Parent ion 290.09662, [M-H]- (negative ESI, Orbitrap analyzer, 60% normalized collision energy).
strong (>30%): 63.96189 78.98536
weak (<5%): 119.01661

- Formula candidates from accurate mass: C14H17N3O2S (-0.9 ppm), C11H15F2N3O4 (+2.9 ppm), C22H13N (-3.1 ppm), C7H20ClFN5O2P (+4.1 ppm); 19 CHNOPSFCl formulas within 5 ppm
- Molecular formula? C14H17N3O2S
- Putative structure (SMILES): Cc1ccc2ncnc(NCC3(S(C)(=O)=O)CC3)c2c1
